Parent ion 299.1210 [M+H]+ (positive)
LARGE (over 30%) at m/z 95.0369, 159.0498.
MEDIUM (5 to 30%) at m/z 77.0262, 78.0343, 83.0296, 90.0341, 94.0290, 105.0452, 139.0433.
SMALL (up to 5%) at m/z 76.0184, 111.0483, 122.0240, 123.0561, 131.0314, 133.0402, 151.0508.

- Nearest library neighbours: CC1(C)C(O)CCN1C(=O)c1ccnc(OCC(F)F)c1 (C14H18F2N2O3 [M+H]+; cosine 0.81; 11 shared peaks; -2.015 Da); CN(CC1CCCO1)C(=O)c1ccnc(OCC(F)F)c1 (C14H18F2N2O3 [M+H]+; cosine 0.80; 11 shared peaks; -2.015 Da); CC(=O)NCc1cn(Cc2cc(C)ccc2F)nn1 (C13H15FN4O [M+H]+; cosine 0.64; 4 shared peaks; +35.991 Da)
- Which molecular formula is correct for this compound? C14H16F2N2O3
- Any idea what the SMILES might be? O=C(c1ccnc(OCC(F)F)c1)N1CC(O)(C2CC2)C1
- MS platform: Bruker timsTOF Pro 2
- Collision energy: 60 eV
- CCS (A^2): 172.1
